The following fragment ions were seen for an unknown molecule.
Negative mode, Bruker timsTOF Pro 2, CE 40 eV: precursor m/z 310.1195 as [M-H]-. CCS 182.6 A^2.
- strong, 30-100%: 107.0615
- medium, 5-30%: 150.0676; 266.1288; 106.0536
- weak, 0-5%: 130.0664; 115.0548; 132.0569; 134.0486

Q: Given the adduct [M-H]-, what is the neutral mass? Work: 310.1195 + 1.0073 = 311.1268 Da.
At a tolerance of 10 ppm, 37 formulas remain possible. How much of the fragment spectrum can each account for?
C17H17N3O3 -0.7 ppm, 100%
C11H18N7O2P +2.6 ppm, 100%
C10H14FN9O2 +4.3 ppm, 100%
C14H18FN3O4 -4.4 ppm, 100%
C15H22NO4P -6.0 ppm, 100%
Result: C17H17N3O3 (-0.7 ppm, RDBE 11). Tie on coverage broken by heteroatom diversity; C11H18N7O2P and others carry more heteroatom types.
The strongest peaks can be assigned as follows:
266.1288 C16H16N3O-, loss of carbon dioxide (CO2)
150.0676 C7H8N3O-, loss of C10H8O2
130.0664 C9H8N-, loss of C8H8N2O3
107.0615 C6H7N2-, loss of C11H9NO3
106.0536 C6H6N2-, loss of C11H10NO3
Fragment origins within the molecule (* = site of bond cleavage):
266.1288 *C1CC(NC(=O)c2c[nH]c(C3CC3)n2)c2ccccc21
150.0676 *NC(=O)c1c[nH]c(C2CC2)n1
130.0664 *NC1CC(*)c2ccccc21
107.0615 *c1c[nH]c(C2CC2)n1
Pretty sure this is 3-(2-cyclopropyl-1H-imidazole-4-amido)-2,3-dihydro-1H-indene-1-carboxylic acid, C17H17N3O3, SMILES O=C(NC1CC(C(=O)O)c2ccccc21)c1c[nH]c(C2CC2)n1.
